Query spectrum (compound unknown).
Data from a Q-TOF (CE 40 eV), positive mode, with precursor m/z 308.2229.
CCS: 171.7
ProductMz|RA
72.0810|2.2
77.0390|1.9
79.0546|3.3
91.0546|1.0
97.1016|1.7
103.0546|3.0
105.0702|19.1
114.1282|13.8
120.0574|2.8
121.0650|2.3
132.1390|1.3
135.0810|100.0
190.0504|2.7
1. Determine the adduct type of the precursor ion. [M+H]+
2. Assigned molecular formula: C18H29NO3
3. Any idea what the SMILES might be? CCC(NC(=O)CC(C)c1ccccc1OC)C(O)C(C)C
4. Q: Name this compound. N-(4-hydroxy-5-methylhexan-3-yl)-3-(2-methoxyphenyl)butanamide
